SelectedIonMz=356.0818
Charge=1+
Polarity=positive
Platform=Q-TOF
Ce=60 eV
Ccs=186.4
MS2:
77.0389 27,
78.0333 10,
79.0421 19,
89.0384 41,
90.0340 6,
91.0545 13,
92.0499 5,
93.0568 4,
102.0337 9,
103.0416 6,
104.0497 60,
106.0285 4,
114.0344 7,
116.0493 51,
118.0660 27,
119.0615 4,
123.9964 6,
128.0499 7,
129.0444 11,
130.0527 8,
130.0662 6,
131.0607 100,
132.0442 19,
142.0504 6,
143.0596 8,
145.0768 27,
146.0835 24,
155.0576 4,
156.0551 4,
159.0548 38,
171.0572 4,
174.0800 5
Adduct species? [M+H]+
Neutral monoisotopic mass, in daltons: 355.0739
Which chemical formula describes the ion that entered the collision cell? C16H14N5O3S+
Which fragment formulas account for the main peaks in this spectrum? 146.0835 C9H10N2+; 145.0768 C9H9N2+; 131.0607 C8H7N2+; 130.0527 C8H6N2+; 123.9964 C4H2N3S+
The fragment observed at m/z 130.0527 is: C8H6N2+
From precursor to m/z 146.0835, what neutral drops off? C7H4N3O3S
State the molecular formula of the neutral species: C16H13N5O3S
RDBE: 13
Which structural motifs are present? methoxy; pyridine
Inferred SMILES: COc1cc(-c2noc(-c3cc(C4CC4)nc4onc(C)c34)n2)sn1
